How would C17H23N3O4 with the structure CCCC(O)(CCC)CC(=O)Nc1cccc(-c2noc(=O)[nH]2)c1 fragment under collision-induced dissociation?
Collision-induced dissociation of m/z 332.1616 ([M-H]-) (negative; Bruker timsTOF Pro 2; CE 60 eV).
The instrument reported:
MZ | Relative | assignment
---: | ---: | ---:
90.0308 | 0.37 | 
90.0342 | 1.00 | C6H4N-
91.0298 | 0.76 | 
132.0527 | 0.21 | 
132.0587 | 0.40 | C7H6N3-
133.0394 | 0.06 | C7H5N2O-
176.0467 | 0.51 | C8H6N3O2-
CCS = 201.5
